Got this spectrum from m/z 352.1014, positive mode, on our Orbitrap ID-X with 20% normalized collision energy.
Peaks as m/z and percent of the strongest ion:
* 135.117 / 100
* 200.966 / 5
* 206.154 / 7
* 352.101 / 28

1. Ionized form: [M+H]+
2. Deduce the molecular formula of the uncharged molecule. C16H22BrN3O
3. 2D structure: n1(CCC(=O)NC23CC4CC(CC(C4)C2)C3)cc(Br)cn1
